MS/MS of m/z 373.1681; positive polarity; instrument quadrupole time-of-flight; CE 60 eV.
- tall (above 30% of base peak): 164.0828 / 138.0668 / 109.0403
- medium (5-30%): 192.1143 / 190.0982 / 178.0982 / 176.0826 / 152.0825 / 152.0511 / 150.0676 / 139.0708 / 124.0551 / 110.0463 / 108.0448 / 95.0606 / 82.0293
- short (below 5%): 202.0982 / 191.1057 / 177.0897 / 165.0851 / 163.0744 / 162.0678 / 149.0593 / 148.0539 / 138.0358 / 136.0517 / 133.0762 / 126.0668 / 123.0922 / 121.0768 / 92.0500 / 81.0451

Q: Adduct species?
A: [M+H]+
Q: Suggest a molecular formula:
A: C19H21FN4O3
Q: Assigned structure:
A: COc1ccnc(N2CCC(C(=O)N3CCOc4ccc(F)cc43)CC2)n1
